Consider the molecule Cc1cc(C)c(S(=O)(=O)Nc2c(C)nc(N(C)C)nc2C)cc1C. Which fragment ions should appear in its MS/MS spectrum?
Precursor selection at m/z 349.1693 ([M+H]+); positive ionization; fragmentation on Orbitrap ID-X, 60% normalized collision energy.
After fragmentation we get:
strong (>30%): 151.0978 [C7H11N4+] 166.1213 [C8H14N4+]
medium (5-30%): 94.0525 95.0603 96.0681 120.0682 [C7H8N2+] 123.0790 [C6H9N3+] 124.0869 [C6H10N3+] 134.0713 [C7H8N3+] 135.0791 [C7H9N3+] 137.0947 [C7H11N3+] 139.1104
